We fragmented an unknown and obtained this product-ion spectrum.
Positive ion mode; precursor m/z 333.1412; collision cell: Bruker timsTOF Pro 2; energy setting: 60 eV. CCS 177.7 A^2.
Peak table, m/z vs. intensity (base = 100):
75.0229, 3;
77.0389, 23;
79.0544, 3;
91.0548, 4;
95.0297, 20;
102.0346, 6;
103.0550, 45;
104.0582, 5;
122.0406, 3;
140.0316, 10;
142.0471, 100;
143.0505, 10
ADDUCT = [M+H]+
NEUTRAL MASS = 332.1336
PRECURSOR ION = C18H19F2N2O2+
FRAGMENTS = 142.0471 C7H6F2N+; 140.0316 C7H4F2N+; 95.0297 C6H4F+; 77.0389 C6H5+; 75.0229 C6H3+
DIAGNOSTIC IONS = 77.0389 = phenyl
FORMULA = C18H18F2N2O2
RDBE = 10
GROUPS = lactam, alcohol, secondary amine, benzene ring, aryl fluoride
SMILES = O=C1C(NC(CO)c2ccccc2)CCN1c1c(F)cccc1F
